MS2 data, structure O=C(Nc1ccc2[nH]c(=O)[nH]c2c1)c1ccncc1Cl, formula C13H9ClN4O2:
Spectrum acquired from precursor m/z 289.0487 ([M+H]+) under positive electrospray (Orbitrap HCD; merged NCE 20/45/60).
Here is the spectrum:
         m/z    abundance
     289.049          100
     113.003           46
     114.010           37
     149.058           28
     139.990           18
      96.044           17
     253.072           12
     111.995           11
     144.993           11
      78.034           10
     130.005            8
     225.078            6
     121.064            5
     261.054            4
     173.021            4
     192.076            4
     148.051            3
     145.027            3
